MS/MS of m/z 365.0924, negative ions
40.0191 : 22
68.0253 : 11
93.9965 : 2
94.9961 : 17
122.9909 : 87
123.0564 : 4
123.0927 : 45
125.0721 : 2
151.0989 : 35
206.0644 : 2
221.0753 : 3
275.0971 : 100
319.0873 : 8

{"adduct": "[M+HCOO]-", "neutral_mass": "320.0943", "candidate_formulas": "C14H16N4O3S (-0.4 ppm), C14H22ClO4P (-0.7 ppm), C8H19Cl2FN6O2 (+3.6 ppm); 37 CHNOPSFCl formulas within 5 ppm", "formula": "C14H16N4O3S", "fragments": "319.0873 C14H15N4O3S-; 275.0971 C13H15N4OS-; 151.0989 C7H11N4-; 122.9909 C6H3OS-; 94.9961 C5H3S-; 68.0253 C2H2N3-; 40.0191 C2H2N-", "smiles": "O=C(O)c1cn(C2CCCN(C(=O)Cc3ccsc3)C2)nn1", "instrument": "Orbitrap ID-X, MSn scans merged into one pseudo-MS2", "collision_energy": "stepped or merged NCE 15/20/40/60"}
